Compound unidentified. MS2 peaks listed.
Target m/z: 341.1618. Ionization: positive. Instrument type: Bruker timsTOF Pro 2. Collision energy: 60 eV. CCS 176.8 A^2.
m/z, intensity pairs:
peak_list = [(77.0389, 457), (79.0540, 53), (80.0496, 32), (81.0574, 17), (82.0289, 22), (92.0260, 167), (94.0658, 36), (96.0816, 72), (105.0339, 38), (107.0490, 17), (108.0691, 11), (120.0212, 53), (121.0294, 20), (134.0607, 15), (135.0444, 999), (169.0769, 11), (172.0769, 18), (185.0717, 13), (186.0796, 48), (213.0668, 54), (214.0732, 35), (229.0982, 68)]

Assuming [M+H]+, subtracting the adduct gives 341.1618 - 1.0073 = 340.1545 Da for the neutral.
Mass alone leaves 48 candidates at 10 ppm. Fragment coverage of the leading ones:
C15H21FN4O4 -0.5 ppm, 98%
C11H20N10OS +0.9 ppm, 98%
C18H20N4O3 +2.9 ppm, 100%
C11H17FN10O2 +7.4 ppm, 100%
Coverage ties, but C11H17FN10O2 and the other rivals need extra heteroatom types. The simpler C18H20N4O3 is right (+2.9 ppm; RDBE 11).
My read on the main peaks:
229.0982 C13H13N2O2+, loss of C5H8N2O
213.0668 C12H9N2O2+, loss of C6H12N2O
96.0816 C6H10N+, loss of C12H11N3O3
79.0540 C6H7+, loss of C12H14N4O3
77.0389 C6H5+, loss of C12H16N4O3; phenyl
Fragments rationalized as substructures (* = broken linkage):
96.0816 *CN1CCC(*)CC1
79.0540 *c1ccccc1*
77.0389 *c1ccccc1*
Match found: C18H20N4O3 / COc1ccccc1-c1nc(C2CCN(Cc3ccon3)CC2)no1
